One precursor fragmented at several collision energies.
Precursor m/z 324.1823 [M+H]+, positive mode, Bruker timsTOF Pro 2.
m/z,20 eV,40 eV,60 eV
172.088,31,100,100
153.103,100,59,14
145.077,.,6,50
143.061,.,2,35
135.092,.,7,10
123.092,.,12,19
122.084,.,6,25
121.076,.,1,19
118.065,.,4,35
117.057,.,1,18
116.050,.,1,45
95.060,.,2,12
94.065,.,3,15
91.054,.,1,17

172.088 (C10H10N3+) becomes the base peak at high energy, while 153.103 (C8H13N2O+) holds that role at low energy.
- Top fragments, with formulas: 172.088 C10H10N3+; 153.103 C8H13N2O+; 145.077 C9H9N2+; 143.061 C9H7N2+; 123.092 C7H11N2+; 122.084 C7H10N2+; 121.076 C7H9N2+; 118.065 C8H8N+
- What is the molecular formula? C18H21N5O
- Which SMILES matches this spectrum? Cn1nccc1C1OCCC1CNc1nc2c(cc1C#N)CCC2
